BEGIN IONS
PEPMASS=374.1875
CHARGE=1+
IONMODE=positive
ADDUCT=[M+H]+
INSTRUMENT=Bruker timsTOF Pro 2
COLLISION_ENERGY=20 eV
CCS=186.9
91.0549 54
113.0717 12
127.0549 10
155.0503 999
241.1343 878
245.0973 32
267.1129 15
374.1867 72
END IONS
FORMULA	C23H23N3O2
SMILES	c1ccc2cc(C(=O)N3CCN(C(=O)NCc4ccccc4)CC3)ccc2c1
